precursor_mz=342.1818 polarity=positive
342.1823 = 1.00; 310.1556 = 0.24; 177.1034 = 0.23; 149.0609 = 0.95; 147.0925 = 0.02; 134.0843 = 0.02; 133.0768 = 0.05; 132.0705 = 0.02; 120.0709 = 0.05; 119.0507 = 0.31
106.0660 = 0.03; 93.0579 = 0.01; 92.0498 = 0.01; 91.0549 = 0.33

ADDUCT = [M+H]+
CANDIDATE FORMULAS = C14H26F3N3OS (-1.0 ppm), C19H23N3O3 (+1.7 ppm), C16H27ClF3NO (+3.5 ppm), C14H32ClN3S2 (+5.6 ppm), C14H29FNO5P (-6.5 ppm); 40 CHNOPSFCl formulas within 10 ppm
FORMULA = C19H23N3O3
FRAGMENTS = 310.1556 C18H20N3O2+; 177.1034 C10H13N2O+; 149.0609 C9H9O2+; 119.0507 C8H7O+; 91.0549 C7H7+
NEUTRAL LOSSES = CH4O (methanol) to 310.1556
DIAGNOSTIC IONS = 91.0549 = benzyl/tropylium
GROUPS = amide, methoxy, benzene ring, pyridine, morpholine
SMILES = COCc1ccccc1C(=O)NCc1cccc(N2CCOCC2)n1
INSTRUMENT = Bruker timsTOF Pro 2
COLLISION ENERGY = 20/40/60 eV combined
CCS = 181.4
